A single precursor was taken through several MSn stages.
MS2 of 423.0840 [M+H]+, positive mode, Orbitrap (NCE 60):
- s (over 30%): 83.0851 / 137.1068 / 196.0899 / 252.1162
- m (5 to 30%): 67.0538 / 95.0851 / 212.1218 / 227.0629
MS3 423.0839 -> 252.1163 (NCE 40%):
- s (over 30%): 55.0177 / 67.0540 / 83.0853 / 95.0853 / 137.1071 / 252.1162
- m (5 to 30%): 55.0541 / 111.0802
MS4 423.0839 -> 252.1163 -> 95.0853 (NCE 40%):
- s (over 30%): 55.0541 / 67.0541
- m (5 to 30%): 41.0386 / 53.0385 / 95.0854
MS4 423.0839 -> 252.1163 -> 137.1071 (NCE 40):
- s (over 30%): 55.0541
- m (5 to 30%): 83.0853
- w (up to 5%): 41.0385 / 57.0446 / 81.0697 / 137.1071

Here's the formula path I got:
C18H24BrN4OS+ -(C6H6BrN)-> C12H18N3OS+
Which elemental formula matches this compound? C18H23BrN4OS. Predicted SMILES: CCn1c(SCC(=O)Nc2ccc(Br)cc2)nnc1C1CCCCC1.
